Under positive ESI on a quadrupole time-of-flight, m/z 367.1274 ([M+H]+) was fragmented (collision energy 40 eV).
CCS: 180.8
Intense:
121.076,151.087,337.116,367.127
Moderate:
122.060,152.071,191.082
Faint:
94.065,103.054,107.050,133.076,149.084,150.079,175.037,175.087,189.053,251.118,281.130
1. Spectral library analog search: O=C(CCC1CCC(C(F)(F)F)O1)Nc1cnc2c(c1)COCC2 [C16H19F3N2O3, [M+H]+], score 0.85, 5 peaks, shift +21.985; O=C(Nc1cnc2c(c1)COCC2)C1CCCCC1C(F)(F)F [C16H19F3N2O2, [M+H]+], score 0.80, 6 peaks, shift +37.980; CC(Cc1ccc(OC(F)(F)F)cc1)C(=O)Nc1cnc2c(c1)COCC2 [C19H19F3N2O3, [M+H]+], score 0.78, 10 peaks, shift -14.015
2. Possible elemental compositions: C18H17F3N2O3 (+2.7 ppm), C20H18N2O5 (-4.0 ppm), C10H22ClF3N6OS (-4.1 ppm); 118 CHNOPSFCl formulas within 10 ppm
3. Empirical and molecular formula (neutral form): C18H17F3N2O3
4. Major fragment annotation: 337.116 C17H16F3N2O2+; 251.118 C16H15N2O+; 151.087 C8H11N2O+; 150.079 C8H10N2O+; 122.060 C7H8NO+; 121.076 C7H9N2+
5. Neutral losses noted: CH2O (formaldehyde) to 337.116
6. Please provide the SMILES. O=C(CCc1ccccc1OC(F)(F)F)Nc1cnc2c(c1)COCC2
